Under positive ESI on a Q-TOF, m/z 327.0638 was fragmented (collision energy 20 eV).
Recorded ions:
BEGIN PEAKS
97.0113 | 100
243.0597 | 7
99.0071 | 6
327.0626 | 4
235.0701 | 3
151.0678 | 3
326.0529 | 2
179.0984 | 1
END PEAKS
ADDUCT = [M+H]+
FORMULA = C14H15FN2O2S2
SMILES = O=S1(=O)CCCN1c1cc(NCc2ccsc2)ccc1F
